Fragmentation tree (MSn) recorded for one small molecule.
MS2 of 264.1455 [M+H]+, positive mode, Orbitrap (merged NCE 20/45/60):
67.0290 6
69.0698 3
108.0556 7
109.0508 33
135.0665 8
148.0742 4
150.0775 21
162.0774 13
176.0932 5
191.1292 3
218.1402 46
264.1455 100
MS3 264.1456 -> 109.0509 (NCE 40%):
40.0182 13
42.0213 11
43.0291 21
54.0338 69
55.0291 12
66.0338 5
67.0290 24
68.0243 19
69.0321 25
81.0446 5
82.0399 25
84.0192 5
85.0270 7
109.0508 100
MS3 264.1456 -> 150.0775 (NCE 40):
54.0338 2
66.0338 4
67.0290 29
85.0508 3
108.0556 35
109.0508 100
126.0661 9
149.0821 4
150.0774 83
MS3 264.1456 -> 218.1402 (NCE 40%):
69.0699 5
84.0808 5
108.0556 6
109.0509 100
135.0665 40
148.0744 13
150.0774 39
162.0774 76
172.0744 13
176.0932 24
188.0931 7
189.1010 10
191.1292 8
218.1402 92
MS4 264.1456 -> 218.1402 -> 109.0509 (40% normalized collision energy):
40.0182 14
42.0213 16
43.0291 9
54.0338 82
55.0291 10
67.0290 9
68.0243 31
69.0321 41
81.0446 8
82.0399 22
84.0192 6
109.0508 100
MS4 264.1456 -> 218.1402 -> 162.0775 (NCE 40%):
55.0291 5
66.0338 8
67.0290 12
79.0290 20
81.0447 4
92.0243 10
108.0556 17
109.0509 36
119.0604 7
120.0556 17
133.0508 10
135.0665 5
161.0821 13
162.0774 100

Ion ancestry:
C12H18N5O2+ -(C6H10O2)-> C6H8N5+
C12H18N5O2+ -(CH2O2)-> C11H16N5+ -(C4H8)-> C7H8N5+
1. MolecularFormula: C12H17N5O2
2. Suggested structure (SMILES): CCCCC(Nc1cc(C)nc2ncnn12)C(=O)O
